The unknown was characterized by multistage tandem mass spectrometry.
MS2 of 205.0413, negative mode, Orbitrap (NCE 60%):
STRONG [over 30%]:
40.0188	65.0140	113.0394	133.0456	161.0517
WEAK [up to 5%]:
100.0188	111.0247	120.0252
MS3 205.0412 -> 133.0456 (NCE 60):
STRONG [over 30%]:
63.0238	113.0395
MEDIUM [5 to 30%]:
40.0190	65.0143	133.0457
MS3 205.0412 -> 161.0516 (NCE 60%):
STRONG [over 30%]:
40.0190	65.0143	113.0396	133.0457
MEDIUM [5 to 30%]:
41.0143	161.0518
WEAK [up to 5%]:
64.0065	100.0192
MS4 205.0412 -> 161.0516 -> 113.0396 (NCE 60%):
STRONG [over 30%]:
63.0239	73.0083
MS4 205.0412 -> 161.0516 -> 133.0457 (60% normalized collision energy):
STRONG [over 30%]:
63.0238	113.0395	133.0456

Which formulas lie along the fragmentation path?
C10H6FN2O2- -(CO2)-> C9H6FN2- -(FHN2)-> C9H5-
C10H6FN2O2- -(CO2)-> C9H6FN2- -(N2)-> C9H6F-
{"adduct": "[M-H]-", "formula": "C10H7FN2O2", "smiles": "O=C(O)c1cn[nH]c1-c1ccc(F)cc1"}
